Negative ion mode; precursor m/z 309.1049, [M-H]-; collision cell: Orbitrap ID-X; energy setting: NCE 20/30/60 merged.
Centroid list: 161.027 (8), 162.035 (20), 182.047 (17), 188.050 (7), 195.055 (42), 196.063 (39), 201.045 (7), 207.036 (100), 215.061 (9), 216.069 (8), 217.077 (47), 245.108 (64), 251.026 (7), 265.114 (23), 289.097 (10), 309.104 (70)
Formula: C15H16F2N2O3
Smiles: CCCNc1c(F)cc2c(=O)c(C(=O)O)cn(CC)c2c1F
